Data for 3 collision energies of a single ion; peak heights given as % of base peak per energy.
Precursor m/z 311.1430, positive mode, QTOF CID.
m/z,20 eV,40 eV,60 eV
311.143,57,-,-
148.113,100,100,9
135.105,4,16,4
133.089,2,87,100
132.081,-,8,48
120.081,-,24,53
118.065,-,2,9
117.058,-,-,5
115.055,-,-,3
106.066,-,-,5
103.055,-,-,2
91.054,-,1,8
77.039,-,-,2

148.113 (C10H14N+) rules the low-energy spectrum, and 133.089 (C9H11N+) rules the high-energy one.
Adduct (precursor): [M+H]+
Major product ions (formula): 148.113 C10H14N+; 135.105 C9H13N+; 133.089 C9H11N+; 132.081 C9H10N+; 120.081 C8H10N+
Neutral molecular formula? C15H22N2O3S
State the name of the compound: N-(1,1-dioxo-1lambda6-thiolan-3-yl)-2-[(2-ethyl-6-methylphenyl)amino]acetamide
Propose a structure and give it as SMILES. CCc1cccc(C)c1NCC(=O)NC1CCS(=O)(=O)C1
